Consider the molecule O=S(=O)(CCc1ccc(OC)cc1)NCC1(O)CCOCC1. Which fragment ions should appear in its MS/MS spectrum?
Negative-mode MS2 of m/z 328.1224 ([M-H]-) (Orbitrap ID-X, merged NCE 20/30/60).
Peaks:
above 30% of base peak: m/z 130.087 [C6H12NO2-] 72.045 [C3H6NO-] 194.048 [C6H12NO4S-] 75.986 [CH2NOS-]
5-30%: m/z 328.121 [C15H22NO5S-] 176.038 [C6H10NO3S-] 79.981 [H2NO2S-] 63.962 [O2S-]
below 5%: m/z 48.975 [HOS-] 174.076
